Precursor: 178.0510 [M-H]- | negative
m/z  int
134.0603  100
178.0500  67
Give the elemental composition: C9H9NO3
Compound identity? Hippuric acid
Identify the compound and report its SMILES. C(=O)(O)CNC(=O)c1ccccc1
The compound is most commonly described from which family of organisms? Hominidae
MS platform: Orbitrap ID-X
Which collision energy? NCE 20
